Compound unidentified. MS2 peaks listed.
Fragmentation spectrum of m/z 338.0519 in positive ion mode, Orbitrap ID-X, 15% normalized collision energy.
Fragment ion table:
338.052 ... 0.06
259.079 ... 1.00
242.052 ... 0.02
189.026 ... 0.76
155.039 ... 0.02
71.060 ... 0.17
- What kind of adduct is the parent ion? [M+H]+
- what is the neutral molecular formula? C8H15N7O2S3
- Predicted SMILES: NC(N)=Nc1nc(CSCCC(N)=NS(N)(=O)=O)cs1
- Record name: famotidine
